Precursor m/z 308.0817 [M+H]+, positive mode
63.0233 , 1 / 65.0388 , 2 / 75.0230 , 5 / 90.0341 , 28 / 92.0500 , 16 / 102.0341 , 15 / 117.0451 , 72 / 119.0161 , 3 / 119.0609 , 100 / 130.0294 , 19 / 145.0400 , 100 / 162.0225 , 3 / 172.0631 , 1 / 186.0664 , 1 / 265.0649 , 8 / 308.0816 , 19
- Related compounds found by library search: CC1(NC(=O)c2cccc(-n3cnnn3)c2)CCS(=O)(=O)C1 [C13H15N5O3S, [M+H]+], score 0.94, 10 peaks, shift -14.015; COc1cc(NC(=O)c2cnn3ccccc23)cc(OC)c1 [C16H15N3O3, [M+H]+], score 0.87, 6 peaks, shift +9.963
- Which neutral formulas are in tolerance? C12H10F5N3O (+0.1 ppm), C12H13N5O3S (+1.7 ppm), C9H11F2N5O5 (+5.2 ppm), C12H16ClF2N3S (+7.4 ppm); 59 CHNOPSFCl formulas within 10 ppm
- Which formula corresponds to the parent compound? C12H13N5O3S
- Annotated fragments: 130.0294 C8H4NO+; 119.0161 C4H7O2S+; 102.0341 C7H4N+; 92.0500 C6H6N+; 90.0341 C6H4N+; 75.0230 C6H3+
- Known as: N-(1,1-dioxo-1lambda6-thiolan-3-yl)-3-(1H-1,2,3,4-tetrazol-1-yl)benzamide
- Can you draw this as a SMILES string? O=C(NC1CCS(=O)(=O)C1)c1cccc(-n2cnnn2)c1
- Which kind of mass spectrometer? Bruker timsTOF Pro 2
- Collision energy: stepped 20/40/60 eV
- Collision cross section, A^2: 172.8
